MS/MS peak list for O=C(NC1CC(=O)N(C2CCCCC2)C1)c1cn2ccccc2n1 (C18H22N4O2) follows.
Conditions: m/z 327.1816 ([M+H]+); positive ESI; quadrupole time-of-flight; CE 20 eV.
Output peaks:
84.045 [5%] [C4H6NO+], 145.041 [15%] [C8H5N2O+], 162.067 [79%] [C8H8N3O+], 166.123 [85%] [C10H16NO+], 245.104 [17%] [C12H13N4O2+], 327.182 [100%] [C18H23N4O2+]
